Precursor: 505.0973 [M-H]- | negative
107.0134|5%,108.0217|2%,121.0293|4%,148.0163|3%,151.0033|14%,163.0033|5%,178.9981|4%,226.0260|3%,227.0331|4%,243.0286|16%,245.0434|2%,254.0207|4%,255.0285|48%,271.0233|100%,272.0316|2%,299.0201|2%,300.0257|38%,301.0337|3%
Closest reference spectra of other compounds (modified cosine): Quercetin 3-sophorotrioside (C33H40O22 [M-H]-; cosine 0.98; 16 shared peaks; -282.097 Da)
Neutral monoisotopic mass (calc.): 506.1060
Determine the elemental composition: C23H22O13
State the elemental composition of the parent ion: C23H21O13-
From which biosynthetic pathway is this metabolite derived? Shikimates and Phenylpropanoids > Flavonoids > Flavonols
Elucidated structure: CC(=O)OCC1OC(Oc2c(-c3ccc(O)c(O)c3)oc3cc(O)cc(O)c3c2=O)C(O)C(O)C1O
Instrument: Orbitrap ID-X
Energy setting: NCE 60%
